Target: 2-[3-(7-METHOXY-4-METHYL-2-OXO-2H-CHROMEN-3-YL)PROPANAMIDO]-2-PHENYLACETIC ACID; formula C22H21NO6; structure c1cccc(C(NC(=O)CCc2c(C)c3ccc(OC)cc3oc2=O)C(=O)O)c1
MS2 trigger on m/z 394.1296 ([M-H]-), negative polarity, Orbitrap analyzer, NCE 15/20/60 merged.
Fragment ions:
mz:
67.0183, 108.0210, 109.0162, 123.0444, 148.0760, 200.0707, 202.0624, 217.0860, 226.0864, 350.1388
INTENSITY:
22, 7, 20, 14, 3, 100, 2, 16, 24, 63
annotation:
-, -, C5H3NO2-, -, C9H10NO-, C12H10NO2-, C12H10O3-, C13H13O3-, C14H12NO2-, C21H20NO4-
